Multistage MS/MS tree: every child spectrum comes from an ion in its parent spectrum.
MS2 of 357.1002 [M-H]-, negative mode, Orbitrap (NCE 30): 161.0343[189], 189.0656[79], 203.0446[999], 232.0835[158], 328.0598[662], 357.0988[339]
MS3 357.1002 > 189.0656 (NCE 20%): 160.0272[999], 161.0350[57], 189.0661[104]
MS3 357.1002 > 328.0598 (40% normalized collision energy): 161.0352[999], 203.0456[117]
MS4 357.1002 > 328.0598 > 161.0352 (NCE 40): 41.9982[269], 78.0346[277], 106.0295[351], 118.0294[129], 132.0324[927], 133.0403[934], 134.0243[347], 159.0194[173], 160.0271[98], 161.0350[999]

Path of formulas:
C19H18ClN2O3- -(C9H9ClO)-> C10H9N2O2-
C19H18ClN2O3- -(C2H5)-> C17H13ClN2O3-
{"formula": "C19H19ClN2O3", "smiles": "CCOc1ccc2c(c1)C(NC(C)=O)C(=O)N2Cc1cccc(Cl)c1"}
